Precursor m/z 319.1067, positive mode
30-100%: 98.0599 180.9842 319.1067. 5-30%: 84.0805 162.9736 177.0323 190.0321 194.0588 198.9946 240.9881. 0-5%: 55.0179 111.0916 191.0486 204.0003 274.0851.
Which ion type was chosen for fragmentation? [M+H]+. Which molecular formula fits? C14H14F4N2O2. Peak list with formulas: 194.0588 C8H8F4N+, 177.0323 C8H5F4+, 98.0599 C5H8NO+. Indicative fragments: 84.0805 = tetrahydropyridinium (piperidine type). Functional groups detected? amide, lactam, benzene ring, trifluoromethyl, aryl fluoride. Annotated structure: O=C1CCCC(C(=O)NCc2ccc(F)cc2C(F)(F)F)N1. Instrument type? Orbitrap ID-X. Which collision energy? NCE 20.
